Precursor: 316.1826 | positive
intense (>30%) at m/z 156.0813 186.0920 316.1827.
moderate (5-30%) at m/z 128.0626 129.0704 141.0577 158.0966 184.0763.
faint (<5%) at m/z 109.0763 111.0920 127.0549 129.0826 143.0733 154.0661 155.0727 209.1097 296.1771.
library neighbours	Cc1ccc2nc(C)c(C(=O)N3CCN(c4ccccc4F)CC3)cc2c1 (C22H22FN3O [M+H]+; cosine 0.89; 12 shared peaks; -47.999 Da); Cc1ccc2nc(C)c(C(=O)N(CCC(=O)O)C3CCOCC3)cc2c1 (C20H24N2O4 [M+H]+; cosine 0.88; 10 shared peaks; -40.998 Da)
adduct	[M+H]+
neutral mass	315.1747
formula	C18H22FN3O
fragments	186.0920 C12H12NO+; 184.0763 C12H10NO+; 158.0966 C11H12N+; 156.0813 C11H10N+; 141.0577 C10H7N+
smiles	Cc1ccc2cc(C(=O)N3CCNCC(C)(F)C3)c(C)nc2c1
name	3-(6-fluoro-6-methyl-1,4-diazepane-1-carbonyl)-2,7-dimethylquinoline
instrument	Bruker timsTOF Pro 2
collision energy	20/40/60 eV combined
ccs	174.2
